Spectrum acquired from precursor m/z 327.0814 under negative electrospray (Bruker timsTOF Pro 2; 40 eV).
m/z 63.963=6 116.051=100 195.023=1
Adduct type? [M-H]-
Candidate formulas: C17H16N2O3S (+1.6 ppm), C14H14F6O2 (-3.4 ppm), C14H20ClF3OS (+3.4 ppm), C9H13ClN10O2 (-7.5 ppm), C17H13FN2O4 (+8.4 ppm); 77 CHNOPSFCl formulas within 10 ppm
What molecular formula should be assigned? C17H16N2O3S
What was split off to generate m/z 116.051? C9H9NO3S
Compound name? 1-(3-cyanophenyl)-N-[(1S,2R)-2-hydroxy-2,3-dihydro-1H-inden-1-yl]methanesulfonamide
Assigned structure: N#Cc1cccc(CS(=O)(=O)NC2c3ccccc3CC2O)c1
